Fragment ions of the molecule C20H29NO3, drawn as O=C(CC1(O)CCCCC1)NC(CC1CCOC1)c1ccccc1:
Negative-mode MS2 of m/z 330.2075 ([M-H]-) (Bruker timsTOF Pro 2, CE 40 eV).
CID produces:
77.041;53
91.056;452
98.062;139
105.071;62
119.050;369
124.078;97
131.085;134
144.044;78
147.069;640
148.077;999
160.078;57
160.089;79
161.096;89
202.124;218
214.122;99
232.133;652
CCS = 187.2
